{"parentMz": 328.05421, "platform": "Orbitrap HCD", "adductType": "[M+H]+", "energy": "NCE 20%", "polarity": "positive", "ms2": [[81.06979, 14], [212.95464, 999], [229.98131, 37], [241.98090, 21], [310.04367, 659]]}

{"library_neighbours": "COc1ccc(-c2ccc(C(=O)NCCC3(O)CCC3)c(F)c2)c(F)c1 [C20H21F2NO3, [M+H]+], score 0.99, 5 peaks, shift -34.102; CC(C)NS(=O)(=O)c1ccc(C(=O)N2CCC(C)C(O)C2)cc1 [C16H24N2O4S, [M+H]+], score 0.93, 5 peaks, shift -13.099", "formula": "C14H18BrNO3", "groups": "amide; alcohol; methoxy; benzene ring; aryl bromide", "smiles": "c1(Br)ccc(OC)cc1C(=O)NCC1(O)CCCC1"}
